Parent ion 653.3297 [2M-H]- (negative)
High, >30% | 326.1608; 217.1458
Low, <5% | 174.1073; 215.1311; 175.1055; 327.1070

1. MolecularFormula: C17H21N5O2
2. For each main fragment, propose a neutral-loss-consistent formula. 326.1608 C17H20N5O2-; 217.1458 C12H17N4-
3. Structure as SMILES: O=C(Cc1ccon1)N1CC(c2nc(C3CC3)n[nH]2)C(C2CC2)C1
4. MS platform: Bruker timsTOF Pro 2
5. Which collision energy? 20/40/60 eV combined
6. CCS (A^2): 256.3
